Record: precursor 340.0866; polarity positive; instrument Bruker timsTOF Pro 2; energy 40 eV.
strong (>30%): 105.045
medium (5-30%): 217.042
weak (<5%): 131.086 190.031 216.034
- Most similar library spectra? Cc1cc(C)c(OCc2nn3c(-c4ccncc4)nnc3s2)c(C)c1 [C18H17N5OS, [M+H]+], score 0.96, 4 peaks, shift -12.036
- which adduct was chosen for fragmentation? [M+H]+
- Neutral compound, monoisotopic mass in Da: 339.0790
- Possible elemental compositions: C16H13N5O2S (+1.0 ppm), C8H17F3N3O6P (-4.1 ppm), C8H20ClF2N5OS2 (+8.1 ppm); 91 CHNOPSFCl formulas within 10 ppm
- Empirical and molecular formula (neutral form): C16H13N5O2S
- Suggested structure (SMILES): COc1ccc(OCc2nn3c(-c4ccncc4)nnc3s2)cc1
